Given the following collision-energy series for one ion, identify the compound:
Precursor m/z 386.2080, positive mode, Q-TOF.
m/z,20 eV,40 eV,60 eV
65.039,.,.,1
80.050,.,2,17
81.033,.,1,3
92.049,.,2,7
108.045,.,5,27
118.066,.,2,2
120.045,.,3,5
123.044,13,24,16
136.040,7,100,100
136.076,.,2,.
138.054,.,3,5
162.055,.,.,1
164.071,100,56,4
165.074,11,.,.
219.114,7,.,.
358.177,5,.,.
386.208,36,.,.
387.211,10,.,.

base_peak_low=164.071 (C9H10NO2+); base_peak_high=136.040 (C7H6NO2+)
Adduct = [M+H]+
Formula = C21H27N3O4
Smiles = CCOc1nc(C)ccc1C(=O)N1CCC(NC(=O)c2cc(C)oc2C)CC1
Name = N-[1-(2-ethoxy-6-methylpyridine-3-carbonyl)piperidin-4-yl]-2,5-dimethylfuran-3-carboxamide
